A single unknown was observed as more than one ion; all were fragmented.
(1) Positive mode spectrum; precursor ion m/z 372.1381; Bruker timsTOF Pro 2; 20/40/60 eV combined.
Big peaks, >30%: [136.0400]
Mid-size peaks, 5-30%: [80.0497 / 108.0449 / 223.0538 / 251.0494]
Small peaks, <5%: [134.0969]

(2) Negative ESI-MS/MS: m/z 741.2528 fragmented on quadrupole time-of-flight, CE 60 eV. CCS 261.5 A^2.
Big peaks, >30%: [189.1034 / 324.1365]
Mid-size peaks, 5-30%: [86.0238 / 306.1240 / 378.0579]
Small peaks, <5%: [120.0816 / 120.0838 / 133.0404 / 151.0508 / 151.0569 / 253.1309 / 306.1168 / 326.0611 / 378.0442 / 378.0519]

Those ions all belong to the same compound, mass 371.1308 from 372.1381 as [M+H]+, 371.1300 from 741.2528 as [2M-H]-.
{"formula": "C19H21N3O3S", "fragments": "from the [2M-H]- precursor, 324.1365 C18H18N3O3-; 189.1034 C11H13N2O-; 151.0508 C7H7N2O2-", "smiles": "N(C(=O)C1CSCN1C(=O)c1ccc(C)[nH]c1=O)c1ccc(C)c(C)c1"}
